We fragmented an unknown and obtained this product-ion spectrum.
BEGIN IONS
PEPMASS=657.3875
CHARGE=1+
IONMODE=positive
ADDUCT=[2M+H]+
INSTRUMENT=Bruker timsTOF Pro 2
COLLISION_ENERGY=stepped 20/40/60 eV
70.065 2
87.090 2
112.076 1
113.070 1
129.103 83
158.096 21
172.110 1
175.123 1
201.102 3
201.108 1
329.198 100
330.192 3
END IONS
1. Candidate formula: C18H24N4O2
2. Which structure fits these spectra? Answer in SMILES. CC(=O)N1CCC(NC(=O)NCCc2c[nH]c3cc(C)ccc23)C1
3. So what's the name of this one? 3-[(3R)-1-acetylpyrrolidin-3-yl]-1-[2-(6-methyl-1H-indol-3-yl)ethyl]urea
